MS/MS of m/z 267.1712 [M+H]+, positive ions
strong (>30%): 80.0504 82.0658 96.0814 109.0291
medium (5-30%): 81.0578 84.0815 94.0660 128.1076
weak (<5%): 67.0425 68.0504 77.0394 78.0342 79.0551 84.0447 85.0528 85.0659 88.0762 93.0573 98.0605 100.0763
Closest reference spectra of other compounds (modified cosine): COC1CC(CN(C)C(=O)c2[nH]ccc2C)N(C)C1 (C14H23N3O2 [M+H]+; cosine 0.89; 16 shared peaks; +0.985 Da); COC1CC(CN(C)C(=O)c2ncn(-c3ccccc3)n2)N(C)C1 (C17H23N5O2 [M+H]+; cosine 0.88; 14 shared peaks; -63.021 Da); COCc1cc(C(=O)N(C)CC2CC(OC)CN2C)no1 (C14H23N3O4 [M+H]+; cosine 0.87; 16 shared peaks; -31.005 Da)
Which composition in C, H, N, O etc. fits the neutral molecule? C14H22N2O3
Which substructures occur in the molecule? amide, methoxy, tertiary amine, pyrrolidine, furan
What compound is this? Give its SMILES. COC1CC(CN(C)C(=O)c2ccc(C)o2)N(C)C1
Instrument: Bruker timsTOF Pro 2
Which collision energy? 60 eV
Collision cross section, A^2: 159.0
